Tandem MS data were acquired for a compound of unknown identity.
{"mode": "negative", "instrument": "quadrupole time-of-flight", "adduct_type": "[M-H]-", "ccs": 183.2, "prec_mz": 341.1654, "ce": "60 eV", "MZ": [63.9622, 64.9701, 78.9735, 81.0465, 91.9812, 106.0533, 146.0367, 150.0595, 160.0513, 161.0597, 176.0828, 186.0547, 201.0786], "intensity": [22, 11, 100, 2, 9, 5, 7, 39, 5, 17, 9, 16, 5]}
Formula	C15H26N4O3S
Smiles	CC(C)(C)CS(=O)(=O)NCC1CC(=O)N(C)C1c1nccn1C
